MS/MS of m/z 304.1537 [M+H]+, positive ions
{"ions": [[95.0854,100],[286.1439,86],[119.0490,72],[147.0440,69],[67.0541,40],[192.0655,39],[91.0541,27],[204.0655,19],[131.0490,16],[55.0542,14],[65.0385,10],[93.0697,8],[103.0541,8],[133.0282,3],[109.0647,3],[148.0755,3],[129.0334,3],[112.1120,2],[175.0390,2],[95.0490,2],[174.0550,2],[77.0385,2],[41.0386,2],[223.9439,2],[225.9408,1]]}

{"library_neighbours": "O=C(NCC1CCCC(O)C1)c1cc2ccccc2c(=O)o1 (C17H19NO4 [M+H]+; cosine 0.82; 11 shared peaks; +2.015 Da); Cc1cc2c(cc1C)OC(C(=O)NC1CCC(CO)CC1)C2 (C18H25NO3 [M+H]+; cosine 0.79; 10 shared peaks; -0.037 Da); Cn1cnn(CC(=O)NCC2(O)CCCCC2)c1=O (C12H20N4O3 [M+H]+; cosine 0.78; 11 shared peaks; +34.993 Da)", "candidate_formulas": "C15H23F2NOS (-1.4 ppm), C17H21NO4 (-2.1 ppm), C8H23FN5O4P (-2.5 ppm), C8H20F3N7S (+3.7 ppm); 12 CHNOPSFCl formulas within 5 ppm", "formula": "C17H21NO4", "smiles": "O=C1OC(C(=O)NCC2(O)CCCCC2)Cc2ccccc21", "instrument": "Orbitrap ID-X, MSn scans merged into one pseudo-MS2", "collision_energy": "merged NCE 15/20/40/60"}
